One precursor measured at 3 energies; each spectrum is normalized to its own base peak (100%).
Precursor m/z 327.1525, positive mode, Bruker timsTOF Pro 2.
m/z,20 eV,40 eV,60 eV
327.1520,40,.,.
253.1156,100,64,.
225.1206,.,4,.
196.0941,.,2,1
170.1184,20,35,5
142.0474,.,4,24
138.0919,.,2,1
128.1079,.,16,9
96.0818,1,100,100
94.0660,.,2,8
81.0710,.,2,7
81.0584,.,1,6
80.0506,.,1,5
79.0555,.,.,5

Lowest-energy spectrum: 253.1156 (C13H15F2N2O+) on top. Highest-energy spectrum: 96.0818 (C6H10N+) on top.
ADDUCT	[M+H]+
FRAGMENTS	253.1156 C13H15F2N2O+, 170.1184 C9H16NO2+, 142.0474 C7H6F2N+, 128.1079 C7H14NO+, 96.0818 C6H10N+
FORMULA	C16H20F2N2O3
SMILES	COC(=O)CC1CCCCN1CC(=O)Nc1cc(F)ccc1F
